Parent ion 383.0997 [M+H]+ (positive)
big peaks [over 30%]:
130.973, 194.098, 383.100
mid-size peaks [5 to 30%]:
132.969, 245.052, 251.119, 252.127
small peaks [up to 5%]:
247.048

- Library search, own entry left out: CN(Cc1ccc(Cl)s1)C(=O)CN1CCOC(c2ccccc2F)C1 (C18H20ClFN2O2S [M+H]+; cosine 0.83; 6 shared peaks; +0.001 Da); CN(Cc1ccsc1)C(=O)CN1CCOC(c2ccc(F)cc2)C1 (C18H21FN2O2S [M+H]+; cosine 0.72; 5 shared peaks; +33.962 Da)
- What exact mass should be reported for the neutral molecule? 382.0918
- Top-ranked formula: C18H20ClFN2O2S
- Ion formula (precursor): C18H21ClFN2O2S+
- Main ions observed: 252.127 C13H17FN2O2+; 251.119 C13H16FN2O2+; 194.098 C11H13FNO+
- Give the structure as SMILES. CN(Cc1ccc(Cl)s1)C(=O)CN1CCOC(c2ccc(F)cc2)C1
- Instrument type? Bruker timsTOF Pro 2
- Energy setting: 20 eV
- Collision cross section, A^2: 191.8
